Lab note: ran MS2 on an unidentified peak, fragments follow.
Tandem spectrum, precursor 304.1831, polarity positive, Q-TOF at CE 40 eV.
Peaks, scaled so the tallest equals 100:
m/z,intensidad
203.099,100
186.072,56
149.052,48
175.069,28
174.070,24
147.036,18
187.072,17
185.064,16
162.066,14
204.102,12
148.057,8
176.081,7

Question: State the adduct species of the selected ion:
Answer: [M+H]+
Question: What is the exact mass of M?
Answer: 303.1747
Question: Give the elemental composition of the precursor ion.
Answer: C17H23FN3O+
Question: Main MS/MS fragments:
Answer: 203.099 C12H12FN2+; 186.072 C12H9FN+; 185.064 C12H8FN+; 175.069 C10H8FN2+; 174.070 C11H9FN+; 149.052 C8H6FN2+; 148.057 C9H7FN+; 147.036 C8H4FN2+
Question: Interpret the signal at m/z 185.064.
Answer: C12H8FN+
Question: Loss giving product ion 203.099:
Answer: C5H11NO
Question: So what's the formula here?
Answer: C17H22FN3O
Question: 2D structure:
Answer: CC1CN(C2CCN(c3cccc(F)c3C#N)CC2)CCO1
